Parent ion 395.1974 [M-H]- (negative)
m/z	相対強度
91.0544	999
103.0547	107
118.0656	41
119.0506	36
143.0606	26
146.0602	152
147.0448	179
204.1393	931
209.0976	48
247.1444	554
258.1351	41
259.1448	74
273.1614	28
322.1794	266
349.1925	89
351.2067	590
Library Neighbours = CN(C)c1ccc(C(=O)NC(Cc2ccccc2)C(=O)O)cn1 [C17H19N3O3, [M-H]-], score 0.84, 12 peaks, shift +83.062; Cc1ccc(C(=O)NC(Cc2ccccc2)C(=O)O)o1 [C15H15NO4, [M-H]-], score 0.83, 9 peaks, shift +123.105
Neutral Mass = 396.2049
Candidate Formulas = C23H28N2O4 (-0.6 ppm), C20H32ClF3O2 (+1.0 ppm), C21H33FN2S2 (-5.7 ppm); 74 CHNOPSFCl formulas within 10 ppm
Formula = C23H28N2O4
Precursor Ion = C23H27N2O4-
Neutral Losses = CO2 (carbon dioxide) to 351.2067
Groups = carboxylic acid, amide, tertiary amine, benzene ring, morpholine
Smiles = CC1CN(Cc2ccc(C(=O)NC(Cc3ccccc3)C(=O)O)cc2)CC(C)O1
Name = (2S)-2-({4-[(2,6-dimethylmorpholin-4-yl)methyl]phenyl}formamido)-3-phenylpropanoic acid
Instrument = Bruker timsTOF Pro 2
Collision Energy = 40 eV
Ccs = 224.6
